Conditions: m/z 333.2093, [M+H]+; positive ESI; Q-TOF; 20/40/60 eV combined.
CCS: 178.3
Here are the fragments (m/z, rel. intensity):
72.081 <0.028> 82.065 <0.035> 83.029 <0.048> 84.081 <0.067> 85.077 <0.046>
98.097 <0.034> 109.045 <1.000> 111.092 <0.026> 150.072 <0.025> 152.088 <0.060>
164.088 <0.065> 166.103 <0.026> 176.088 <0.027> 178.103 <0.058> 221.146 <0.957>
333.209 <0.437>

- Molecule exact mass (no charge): 332.2012
- Formulas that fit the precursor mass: C10H27ClF2N8 (+1.5 ppm), C18H25FN4O (+2.4 ppm), C12H27F3N4O3 (-4.5 ppm), C19H34Cl2 (-5.2 ppm); 22 CHNOPSFCl formulas within 10 ppm
- Formula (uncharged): C18H25FN4O
- What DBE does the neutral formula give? 8
- Structural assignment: c1(CCC)noc(CN2CCCN(Cc3ccc(F)cc3)CC2)n1
